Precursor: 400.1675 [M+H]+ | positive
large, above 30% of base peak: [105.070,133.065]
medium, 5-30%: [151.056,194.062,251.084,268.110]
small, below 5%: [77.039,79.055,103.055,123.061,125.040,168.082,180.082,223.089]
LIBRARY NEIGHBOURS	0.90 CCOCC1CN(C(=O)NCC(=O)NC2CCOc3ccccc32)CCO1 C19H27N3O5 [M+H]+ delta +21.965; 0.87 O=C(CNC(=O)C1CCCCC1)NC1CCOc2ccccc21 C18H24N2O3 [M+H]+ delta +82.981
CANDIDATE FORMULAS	C15H30ClN3O5S (+1.9 ppm), C21H22FN3O4 (+2.0 ppm), C13H21N9O6 (-3.1 ppm); 116 CHNOPSFCl formulas within 10 ppm
FORMULA	C21H22FN3O4
PRECURSOR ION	C21H23FN3O4+
FRAGMENTS	268.110 C12H15FN3O3+; 251.084 C12H12FN2O3+; 223.089 C11H12FN2O2+; 194.062 C10H9FNO2+; 151.056 C9H8FO+; 123.061 C8H8F+; 105.070 C8H9+; 103.055 C8H7+
SMILES	O=C(CNC(=O)N1CCOc2cc(F)ccc2C1)NC1CCOc2ccccc21
INSTRUMENT	Bruker timsTOF Pro 2
COLLISION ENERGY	20/40/60 eV combined
CCS	196.8
